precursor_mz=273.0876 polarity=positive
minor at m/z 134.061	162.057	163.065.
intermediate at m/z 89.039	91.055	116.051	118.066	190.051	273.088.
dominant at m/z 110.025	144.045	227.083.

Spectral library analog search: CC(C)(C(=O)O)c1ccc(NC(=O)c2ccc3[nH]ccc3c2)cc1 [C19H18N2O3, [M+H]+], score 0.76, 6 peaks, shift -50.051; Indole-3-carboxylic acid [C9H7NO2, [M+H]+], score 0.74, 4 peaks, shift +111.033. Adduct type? [M+H]+. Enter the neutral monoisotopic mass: 272.0797. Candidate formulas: C7H9F5N6 (-2.1 ppm), C14H12N2O4 (+2.3 ppm), C9H13ClN6O2 (+5.4 ppm); 35 CHNOPSFCl formulas within 10 ppm. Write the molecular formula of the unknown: C14H12N2O4. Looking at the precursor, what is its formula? C14H13N2O4+. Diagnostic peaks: 91.055 = benzyl/tropylium. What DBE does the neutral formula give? 10. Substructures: carboxylic acid; amide; benzene ring. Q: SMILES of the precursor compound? C1(C(=O)O)CN(C(=O)c2cc(C)on2)c2ccccc21. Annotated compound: 1-(5-methyl-1,2-oxazole-3-carbonyl)-2,3-dihydro-1H-indole-3-carboxylic acid. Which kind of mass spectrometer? Bruker timsTOF Pro 2. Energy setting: stepped 20/40/60 eV.
